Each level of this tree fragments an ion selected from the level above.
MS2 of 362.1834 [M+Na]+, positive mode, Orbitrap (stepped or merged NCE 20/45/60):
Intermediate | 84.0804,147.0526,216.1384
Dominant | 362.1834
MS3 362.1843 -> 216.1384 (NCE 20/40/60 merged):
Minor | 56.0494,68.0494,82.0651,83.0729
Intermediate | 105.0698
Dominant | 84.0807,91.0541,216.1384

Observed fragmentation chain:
C20H25N3NaO2+ -(C6H7N2NaO)-> C14H18NO+
{"formula": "C20H25N3O2", "smiles": "Cc1cc(C)nc(OC2CCCN(C(=O)CCc3ccccc3)C2)n1"}
